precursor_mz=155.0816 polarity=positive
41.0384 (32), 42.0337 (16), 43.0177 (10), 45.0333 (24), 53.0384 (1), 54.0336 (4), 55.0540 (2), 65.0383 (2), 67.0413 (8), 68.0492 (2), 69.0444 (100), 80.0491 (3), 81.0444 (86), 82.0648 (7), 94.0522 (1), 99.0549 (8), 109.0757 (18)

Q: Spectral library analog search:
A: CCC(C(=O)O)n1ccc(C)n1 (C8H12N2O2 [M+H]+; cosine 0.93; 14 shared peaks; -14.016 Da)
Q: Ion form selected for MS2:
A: [M+H]+
Q: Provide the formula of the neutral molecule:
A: C7H10N2O2
Q: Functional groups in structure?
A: carboxylic acid, pyrazole
Q: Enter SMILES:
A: CCC(C(=O)O)n1cccn1
Q: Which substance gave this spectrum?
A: 2-(1H-pyrazol-1-yl)butanoic acid
Q: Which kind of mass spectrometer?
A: Orbitrap ID-X
Q: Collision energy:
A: NCE 60%
